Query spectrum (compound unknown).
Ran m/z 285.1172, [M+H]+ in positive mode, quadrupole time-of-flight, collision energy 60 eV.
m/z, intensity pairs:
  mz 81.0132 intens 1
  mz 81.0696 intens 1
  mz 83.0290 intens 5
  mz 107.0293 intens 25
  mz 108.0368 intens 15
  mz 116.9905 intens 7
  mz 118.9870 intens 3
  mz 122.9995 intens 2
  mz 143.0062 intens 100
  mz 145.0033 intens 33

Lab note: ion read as [M+H]+, so M = 285.1172 - 1.0073 = 284.1099 Da.
Taking C14H18ClFN2O from the 30 candidates at 10 ppm (+2.7 ppm error, RDBE 6).
Explaining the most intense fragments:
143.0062 C7H5ClF+, loss of C7H14N2O
108.0368 C7H5F+, loss of C7H14ClN2O
107.0293 C7H4F+, loss of C7H15ClN2O
For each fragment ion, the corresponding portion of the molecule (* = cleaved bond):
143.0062 *Cc1ccc(Cl)cc1F
108.0368 *Cc1ccc(*)cc1F
107.0293 *Cc1ccc(*)cc1F
Result: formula C14H18ClFN2O, SMILES C1CCCC(NCc2ccc(Cl)cc2F)C1C(N)=O
